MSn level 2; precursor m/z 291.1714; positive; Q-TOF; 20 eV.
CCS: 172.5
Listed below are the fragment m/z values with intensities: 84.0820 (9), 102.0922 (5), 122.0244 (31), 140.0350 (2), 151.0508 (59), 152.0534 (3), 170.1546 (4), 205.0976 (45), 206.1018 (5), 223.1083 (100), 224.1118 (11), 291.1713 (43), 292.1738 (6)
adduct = [M+H]+
precursor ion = C16H23N2O3+
diagnostic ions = 84.0820 = tetrahydropyridinium (piperidine type)
formula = C16H22N2O3
rdbe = 7
groups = amide, phenol, pyridine, piperidine
smiles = O=C(c1cccnc1O)N1CCC(OC2CCCC2)CC1
